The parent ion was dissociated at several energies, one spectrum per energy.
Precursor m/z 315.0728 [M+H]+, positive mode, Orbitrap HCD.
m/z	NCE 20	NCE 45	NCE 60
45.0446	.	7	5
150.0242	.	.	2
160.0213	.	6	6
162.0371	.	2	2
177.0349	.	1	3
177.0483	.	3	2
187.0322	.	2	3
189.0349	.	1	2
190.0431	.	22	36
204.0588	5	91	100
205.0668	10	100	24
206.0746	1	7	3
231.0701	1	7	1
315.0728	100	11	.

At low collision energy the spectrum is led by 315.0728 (C15H15N4S2+); at high energy, 204.0588 (C10H10N3S+) takes over.
Which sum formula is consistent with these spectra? C15H14N4S2. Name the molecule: 2-thiophenecarbaldehyde 5,6,7,8-tetrahydro[1]benzothieno[2,3-d]pyrimidin-4-ylhydrazone. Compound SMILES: C(=NNc1ncnc2sc3c(c12)CCCC3)c1cccs1.
